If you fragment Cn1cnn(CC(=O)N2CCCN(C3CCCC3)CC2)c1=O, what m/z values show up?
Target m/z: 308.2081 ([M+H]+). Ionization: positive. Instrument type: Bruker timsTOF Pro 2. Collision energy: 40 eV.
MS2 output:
s > 30 %	101.108 / 112.051 / 139.051
m 5–30 %	99.092 / 113.071 / 124.112 / 140.047 / 142.062 / 167.155 / 169.170 / 197.104 / 240.146 / 308.208
w ≤ 5 %	84.080 / 98.084 / 98.097 / 169.108 / 183.088 / 222.136 / 223.119
